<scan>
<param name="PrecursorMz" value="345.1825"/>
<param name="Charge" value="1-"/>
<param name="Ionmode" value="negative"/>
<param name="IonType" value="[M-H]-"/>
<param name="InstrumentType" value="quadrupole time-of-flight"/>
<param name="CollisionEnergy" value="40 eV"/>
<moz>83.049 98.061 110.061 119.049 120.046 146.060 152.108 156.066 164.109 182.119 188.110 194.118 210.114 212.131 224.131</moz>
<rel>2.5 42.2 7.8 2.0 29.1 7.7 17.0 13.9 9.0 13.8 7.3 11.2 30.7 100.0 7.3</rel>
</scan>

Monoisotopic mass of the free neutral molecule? 346.1893. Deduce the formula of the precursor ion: C19H25N2O4-. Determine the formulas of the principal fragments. 212.131 C11H18NO3-; 210.114 C11H16NO3-; 98.061 C5H8NO-. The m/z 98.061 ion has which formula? C5H8NO-. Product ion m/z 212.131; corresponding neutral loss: C8H7NO. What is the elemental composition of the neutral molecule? C19H26N2O4. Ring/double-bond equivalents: 8. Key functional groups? amide, alcohol, benzene ring, piperidine. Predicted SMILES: O1CCC(CO)(NC(=O)C2CCCN(C(=O)c3ccccc3)C2)CC1. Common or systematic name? 1-benzoyl-N-[4-(hydroxymethyl)oxan-4-yl]piperidine-3-carboxamide.
